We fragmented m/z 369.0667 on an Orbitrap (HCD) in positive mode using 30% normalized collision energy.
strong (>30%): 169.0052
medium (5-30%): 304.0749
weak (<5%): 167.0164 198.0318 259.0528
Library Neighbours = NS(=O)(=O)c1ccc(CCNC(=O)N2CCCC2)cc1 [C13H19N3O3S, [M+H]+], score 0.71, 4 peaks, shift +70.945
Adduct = [M+H]+
Candidate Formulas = C16H17ClN2O4S (-0.9 ppm), C14H13FN4O5S (+1.0 ppm), C10H16ClF3N2O7 (-1.1 ppm); 86 CHNOPSFCl formulas within 5 ppm
Formula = C16H17ClN2O4S
Class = Benzene and substituted derivatives / Benzenesulfonamides
Smiles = COc1ccc(Cl)cc1C(=O)NCCc1ccc(S(N)(=O)=O)cc1
